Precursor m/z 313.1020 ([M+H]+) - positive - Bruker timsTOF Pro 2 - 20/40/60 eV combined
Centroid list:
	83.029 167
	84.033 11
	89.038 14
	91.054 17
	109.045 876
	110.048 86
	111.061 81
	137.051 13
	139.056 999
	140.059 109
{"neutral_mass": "312.0944", "fragments": "139.056 C8H8FO+; 109.045 C7H6F+; 83.029 C5H4F+", "formula": "C14H17FN2O3S", "rdbe": "7", "groups": "amide; methoxy; urea; thioether; benzene ring; aryl fluoride", "smiles": "COc1ccc(F)cc1CSCC(=O)NC(=O)NC1CC1"}
